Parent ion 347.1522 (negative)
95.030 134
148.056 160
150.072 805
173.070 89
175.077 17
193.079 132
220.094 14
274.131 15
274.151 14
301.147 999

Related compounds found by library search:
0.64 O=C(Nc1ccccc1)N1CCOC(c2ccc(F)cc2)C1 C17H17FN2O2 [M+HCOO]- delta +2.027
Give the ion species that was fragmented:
[M+HCOO]-
Formula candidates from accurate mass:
C16H19FN4O (-1.0 ppm), C8H23FN6O3S (+1.2 ppm), C10H21F3N4O3 (-8.5 ppm), C17H28Cl2 (-9.3 ppm); 24 CHNOPSFCl formulas within 10 ppm
What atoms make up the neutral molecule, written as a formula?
C16H19FN4O
Annotated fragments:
301.147 C16H18FN4O-; 193.079 C10H10FN2O-; 150.072 C9H9FN-; 148.056 C9H7FN-; 95.030 C6H4F-
Functional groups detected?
urea, benzene ring, pyrazole, aryl fluoride
What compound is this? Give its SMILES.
Cn1nccc1CCNC(=O)NC1CC1c1cccc(F)c1
What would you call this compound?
3-[(1R,2S)-2-(3-fluorophenyl)cyclopropyl]-1-[2-(1-methyl-1H-pyrazol-5-yl)ethyl]urea
Which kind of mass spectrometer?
Bruker timsTOF Pro 2
Collision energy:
stepped 20/40/60 eV
CCS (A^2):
189.1
